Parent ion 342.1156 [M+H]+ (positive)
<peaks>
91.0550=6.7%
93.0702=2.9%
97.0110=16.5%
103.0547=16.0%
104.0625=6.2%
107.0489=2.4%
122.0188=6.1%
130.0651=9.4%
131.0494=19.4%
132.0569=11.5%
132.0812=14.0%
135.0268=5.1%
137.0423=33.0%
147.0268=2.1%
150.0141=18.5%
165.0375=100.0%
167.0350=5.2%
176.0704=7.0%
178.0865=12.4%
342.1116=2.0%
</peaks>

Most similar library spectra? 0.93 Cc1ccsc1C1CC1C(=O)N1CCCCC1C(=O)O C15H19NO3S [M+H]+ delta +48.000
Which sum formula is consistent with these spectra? C19H19NO3S
What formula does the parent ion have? C19H20NO3S+
Main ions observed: 165.0375 C9H9OS+; 137.0423 C8H9S+; 131.0494 C9H7O+
Diagnostic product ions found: 91.0550 = benzyl/tropylium
What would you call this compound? 2-[2-(3-methylthiophen-2-yl)cyclopropanecarbonyl]-1,2,3,4-tetrahydroisoquinoline-3-carboxylic acid
Please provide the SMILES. Cc1ccsc1C1CC1C(=O)N1Cc2ccccc2CC1C(=O)O
Which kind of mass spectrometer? Bruker timsTOF Pro 2
Collision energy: 20/40/60 eV combined
Collision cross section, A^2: 177.2
